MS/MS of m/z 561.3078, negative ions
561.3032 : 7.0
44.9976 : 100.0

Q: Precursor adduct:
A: [M+HCOO]-
Q: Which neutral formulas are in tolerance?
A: C30H44O7 (+1.7 ppm), C28H47ClF2N2S (-4.0 ppm), C22H47F2N4O3PS (+4.1 ppm), C21H41FN10O2S (-4.4 ppm); 78 CHNOPSFCl formulas within 5 ppm
Q: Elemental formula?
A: C30H44O7
Q: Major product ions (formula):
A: 44.9976 CHO2-
Q: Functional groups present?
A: lactone; alcohol; methoxy; epoxide; steroid-type tetracycle
Q: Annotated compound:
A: Adynerin
Q: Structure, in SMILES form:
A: O1C(OC2CCC3(C)C(CCC45OC46CCC(C4=CC(=O)OC4)C6(C)CCC35)C2)CC(OC)C(O)C1C
Q: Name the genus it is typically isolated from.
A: Nerium
Q: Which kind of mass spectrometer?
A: Orbitrap ID-X
Q: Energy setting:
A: NCE 15/20/60 merged
